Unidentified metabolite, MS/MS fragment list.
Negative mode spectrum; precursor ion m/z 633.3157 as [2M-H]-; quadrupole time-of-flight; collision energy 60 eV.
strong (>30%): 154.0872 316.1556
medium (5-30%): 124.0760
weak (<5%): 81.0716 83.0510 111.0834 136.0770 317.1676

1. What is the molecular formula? C18H23NO4
2. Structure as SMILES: Cc1ccccc1C(CC(=O)O)NC(=O)C1CC12CCOCC2
